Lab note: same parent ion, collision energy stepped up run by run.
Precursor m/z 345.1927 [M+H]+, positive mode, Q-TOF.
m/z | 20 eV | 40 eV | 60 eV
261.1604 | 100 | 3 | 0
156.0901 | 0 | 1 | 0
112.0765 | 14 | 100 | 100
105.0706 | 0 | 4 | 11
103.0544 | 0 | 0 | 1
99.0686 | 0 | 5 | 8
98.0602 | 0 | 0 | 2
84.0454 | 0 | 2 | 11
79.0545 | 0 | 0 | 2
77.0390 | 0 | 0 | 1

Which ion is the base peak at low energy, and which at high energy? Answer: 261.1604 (C15H21N2O2+) and 112.0765 (C6H10NO+), respectively.
fragments: 261.1604 C15H21N2O2+; 112.0765 C6H10NO+; 105.0706 C8H9+; 84.0454 C4H6NO+
formula: C18H24N4O3
smiles: N(Cc1cccc(C)c1)C(=O)CN1CCOC(C)C1c1nc(C)no1
